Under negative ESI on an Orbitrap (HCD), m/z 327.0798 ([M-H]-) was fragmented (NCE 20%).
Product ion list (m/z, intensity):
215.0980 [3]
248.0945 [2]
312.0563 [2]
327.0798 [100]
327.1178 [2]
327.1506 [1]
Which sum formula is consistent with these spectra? C17H16N2O3S. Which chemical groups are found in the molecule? methoxy; aniline nitrogen; sulfonamide; benzene ring. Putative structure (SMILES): O(C)c1ccc(S(=O)(=O)Nc2ccc(-n3cccc3)cc2)cc1.
